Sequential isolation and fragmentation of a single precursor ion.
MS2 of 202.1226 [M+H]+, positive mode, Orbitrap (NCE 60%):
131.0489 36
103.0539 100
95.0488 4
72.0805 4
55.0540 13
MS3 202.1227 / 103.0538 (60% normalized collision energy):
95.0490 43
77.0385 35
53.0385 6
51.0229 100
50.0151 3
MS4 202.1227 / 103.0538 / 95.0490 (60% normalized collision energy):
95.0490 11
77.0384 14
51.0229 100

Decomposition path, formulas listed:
C13H16NO+, minus C5H9NO gives C8H7+
Formula: C13H15NO
Np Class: Alkaloids / Lysine alkaloids
Smiles: C(=Cc1ccccc1)C(=O)N1CCCC1
Name: 1-Cinnamoylpyrrolidine
Reported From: Piper nigrum, Piper wightii, among others
